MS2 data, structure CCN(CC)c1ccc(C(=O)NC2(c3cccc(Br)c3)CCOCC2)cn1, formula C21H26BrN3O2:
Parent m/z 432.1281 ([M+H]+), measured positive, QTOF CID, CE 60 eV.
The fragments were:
93.045	11
95.061	10
121.040	27
123.092	12
137.060	8
138.067	86
149.072	15
150.067	21
164.082	11
166.098	100
192.114	5
194.130	26
CCS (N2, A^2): 207.5
